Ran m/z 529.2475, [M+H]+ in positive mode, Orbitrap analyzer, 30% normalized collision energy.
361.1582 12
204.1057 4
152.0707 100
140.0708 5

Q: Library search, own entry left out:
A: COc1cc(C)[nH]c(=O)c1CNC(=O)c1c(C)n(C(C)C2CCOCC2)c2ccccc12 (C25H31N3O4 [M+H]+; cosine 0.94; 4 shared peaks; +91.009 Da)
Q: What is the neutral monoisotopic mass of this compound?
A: 528.2406
Q: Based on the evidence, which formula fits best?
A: C27H36N4O5S
Q: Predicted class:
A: Indoles and derivatives / Indolecarboxylic acids and derivatives
Q: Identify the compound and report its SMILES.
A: c1cccc2c(C(=O)NCc3c(OC)cc(C)[nH]c3=O)c(C)n(C(C)C3CCN(S(=O)(=O)CC)CC3)c12
